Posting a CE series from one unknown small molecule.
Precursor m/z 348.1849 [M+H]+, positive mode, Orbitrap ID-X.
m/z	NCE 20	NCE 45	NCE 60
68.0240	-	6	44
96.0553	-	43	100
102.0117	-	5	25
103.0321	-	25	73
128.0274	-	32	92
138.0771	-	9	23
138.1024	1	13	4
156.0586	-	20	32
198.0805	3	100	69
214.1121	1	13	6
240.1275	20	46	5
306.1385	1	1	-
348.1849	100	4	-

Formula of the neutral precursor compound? C17H25N5OS
SMILES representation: C(COc1ccc(C)cc1)Sc1nc(NCC)nc(NC(C)C)n1
